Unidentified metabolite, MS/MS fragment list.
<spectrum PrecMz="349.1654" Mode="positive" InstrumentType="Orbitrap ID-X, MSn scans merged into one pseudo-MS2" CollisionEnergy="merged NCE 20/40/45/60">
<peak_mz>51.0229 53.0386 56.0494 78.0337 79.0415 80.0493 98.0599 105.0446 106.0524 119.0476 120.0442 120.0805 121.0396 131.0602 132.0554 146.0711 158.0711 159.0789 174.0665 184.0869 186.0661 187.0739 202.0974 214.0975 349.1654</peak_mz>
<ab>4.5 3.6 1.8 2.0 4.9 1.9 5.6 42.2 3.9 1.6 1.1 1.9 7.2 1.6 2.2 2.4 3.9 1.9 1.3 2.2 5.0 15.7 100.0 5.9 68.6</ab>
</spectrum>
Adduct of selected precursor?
[M+H]+
Proposed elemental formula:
C20H20N4O2
Which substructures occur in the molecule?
amide, benzene ring, pyridine, pyrimidine
What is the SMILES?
CCc1cc(=O)n(CC(=O)Nc2ccccc2C)c(-c2ccncc2)n1
